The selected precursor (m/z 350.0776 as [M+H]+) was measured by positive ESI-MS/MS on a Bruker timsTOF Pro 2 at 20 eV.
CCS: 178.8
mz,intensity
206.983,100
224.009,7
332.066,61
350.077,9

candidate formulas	C11H21Cl2NO7 (+2.3 ppm), C15H15ClF3NO3 (+3.1 ppm), C13H12ClN7O3 (+3.7 ppm), C9H17ClFN3O8 (+4.3 ppm); 105 CHNOPSFCl formulas within 10 ppm
formula	C15H15ClF3NO3
fragments	332.066 C15H14ClF3NO2+; 224.009 C8H6ClF3NO+; 206.983 C8H3ClF3O+
smiles	FC(F)(F)c1cc(Cl)cc(C(=O)NC2CCC(C(=O)O)CC2)c1
